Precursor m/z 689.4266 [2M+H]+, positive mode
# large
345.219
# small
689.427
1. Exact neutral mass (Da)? 344.2100
2. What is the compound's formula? C20H28N2O3
3. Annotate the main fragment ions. 345.219 C20H29N2O3+
4. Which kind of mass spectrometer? Bruker timsTOF Pro 2
5. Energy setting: 20 eV
6. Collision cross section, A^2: 273.2
